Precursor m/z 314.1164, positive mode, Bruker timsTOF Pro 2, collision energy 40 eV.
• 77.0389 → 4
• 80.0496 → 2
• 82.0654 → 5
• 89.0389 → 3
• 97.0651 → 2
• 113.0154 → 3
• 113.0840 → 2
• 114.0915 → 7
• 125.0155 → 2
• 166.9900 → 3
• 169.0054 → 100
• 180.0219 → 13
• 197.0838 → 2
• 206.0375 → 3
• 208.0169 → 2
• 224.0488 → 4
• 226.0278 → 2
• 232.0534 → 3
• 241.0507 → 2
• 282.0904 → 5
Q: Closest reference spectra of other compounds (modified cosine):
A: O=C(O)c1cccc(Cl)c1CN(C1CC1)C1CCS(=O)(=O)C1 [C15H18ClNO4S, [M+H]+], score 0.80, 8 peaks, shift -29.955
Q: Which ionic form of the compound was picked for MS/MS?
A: [M+H]+
Q: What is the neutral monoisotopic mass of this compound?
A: 313.1081
Q: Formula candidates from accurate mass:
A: C15H20ClNO4 (+3.3 ppm), C10H21Cl2N5O2 (+6.0 ppm), C8H17ClFN7O3 (+8.2 ppm), C10H18ClF2N5O2 (-8.3 ppm), C8H16F5N3O4 (+9.7 ppm); 47 CHNOPSFCl formulas within 10 ppm
Q: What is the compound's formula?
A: C15H20ClNO4
Q: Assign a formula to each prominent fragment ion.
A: 282.0904 C14H17ClNO3+, 224.0488 C11H11ClNO2+, 180.0219 C9H7ClNO+, 169.0054 C8H6ClO2+, 166.9900 C8H4ClO2+, 114.0915 C6H12NO+, 82.0654 C5H8N+, 77.0389 C6H5+
Q: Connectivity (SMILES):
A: COCC1CC(OC)CN1Cc1c(Cl)cccc1C(=O)O
